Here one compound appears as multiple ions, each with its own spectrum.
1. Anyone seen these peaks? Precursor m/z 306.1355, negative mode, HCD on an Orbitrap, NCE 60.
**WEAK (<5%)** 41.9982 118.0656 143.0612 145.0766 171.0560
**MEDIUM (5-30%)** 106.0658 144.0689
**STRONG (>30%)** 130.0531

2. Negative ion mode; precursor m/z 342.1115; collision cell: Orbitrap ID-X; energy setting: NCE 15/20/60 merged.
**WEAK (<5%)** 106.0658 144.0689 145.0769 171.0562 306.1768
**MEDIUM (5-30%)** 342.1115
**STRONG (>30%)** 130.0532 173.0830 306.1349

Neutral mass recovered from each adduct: 307.1428 from 306.1355 as [M-H]-; 307.1421 from 342.1115 as [M+Cl]-.
So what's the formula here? C17H17N5O. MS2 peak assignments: from the [M+Cl]- precursor, 306.1349 C17H16N5O-; 173.0830 C9H9N4-; 130.0532 C8H6N2-; 106.0658 C7H8N-. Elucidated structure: Cc1cn(-c2ccc(NC(=O)Nc3ccccc3C)cc2)nn1. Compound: DDX3-IN-1.
